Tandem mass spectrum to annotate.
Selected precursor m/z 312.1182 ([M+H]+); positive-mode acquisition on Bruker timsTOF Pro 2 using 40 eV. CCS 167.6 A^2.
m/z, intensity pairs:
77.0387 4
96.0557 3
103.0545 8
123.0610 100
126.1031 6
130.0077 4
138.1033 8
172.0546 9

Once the [M+H]+ adduct is accounted for, M = 312.1182 - 1.0073 = 311.1109 Da.
38 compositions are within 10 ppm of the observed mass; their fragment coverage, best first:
C12H12F3N7 +0.9 ppm, 100%
C14H18FN3O2S +1.8 ppm, 100%
C19H15F2NO -4.0 ppm, 100%
C16H16F3NO2 -7.7 ppm, 100%
Coverage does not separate C14H18FN3O2S from C12H12F3N7; the formula is C14H18FN3O2S (+1.8 ppm, RDBE 7).
Key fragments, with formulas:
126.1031 C6H12N3+, loss of C8H7FO2S
123.0610 C8H8F+, loss of C6H11N3O2S
103.0545 C8H7+, loss of C6H12FN3O2S
96.0557 C4H6N3+, loss of C10H13FO2S
77.0387 C6H5+, loss of C8H14FN3O2S; phenyl
Cleavage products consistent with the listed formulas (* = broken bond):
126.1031 *Nc1cc(CCC)[nH]n1
123.0610 *Cc1ccc(C)c(F)c1
103.0545 *Cc1ccc(C)c(*)c1
96.0557 *Cc1cc(N*)n[nH]1
The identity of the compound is c1(CCC)cc(NS(=O)(=O)Cc2ccc(C)c(F)c2)n[nH]1, formula C14H18FN3O2S.
